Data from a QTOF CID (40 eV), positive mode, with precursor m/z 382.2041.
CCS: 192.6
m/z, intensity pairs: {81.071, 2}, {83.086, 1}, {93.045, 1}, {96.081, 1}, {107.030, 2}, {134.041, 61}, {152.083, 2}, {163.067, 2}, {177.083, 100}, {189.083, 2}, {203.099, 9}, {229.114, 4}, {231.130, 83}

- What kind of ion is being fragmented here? [M+H]+
- MolecularFormula: C21H24FN5O
- Best-matching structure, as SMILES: CC(=O)N(Cc1cncnc1)C1CCCN(Cc2cc(C#N)ccc2F)CC1
